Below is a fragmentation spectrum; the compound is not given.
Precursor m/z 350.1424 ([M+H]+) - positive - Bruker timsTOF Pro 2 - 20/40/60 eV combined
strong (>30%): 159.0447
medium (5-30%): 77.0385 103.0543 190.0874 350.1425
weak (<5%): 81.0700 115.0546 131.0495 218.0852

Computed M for [M+H]+: 350.1424 - 1.0073 = 349.1351
Accurate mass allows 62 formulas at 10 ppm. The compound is C18H23NO4S (+1.0 ppm, 8 rings plus double bonds).
Product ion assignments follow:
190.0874 C11H12NO2+, loss of C7H12O2S
159.0447 C10H7O2+, loss of C8H17NO2S
131.0495 C9H7O+, loss of C9H17NO3S
103.0543 C8H7+, loss of C10H17NO4S
77.0385 C6H5+, loss of C12H19NO4S; phenyl
Fragment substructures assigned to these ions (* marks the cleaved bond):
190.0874 *N(C)C(=O)c1oc2ccccc2c1C
159.0447 *C(=O)c1oc2ccccc2c1C
131.0495 *c1oc2ccccc2c1C
Formula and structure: C18H23NO4S; Cc1c(C(=O)N(C)C2CCCCC2S(C)(=O)=O)oc2ccccc12
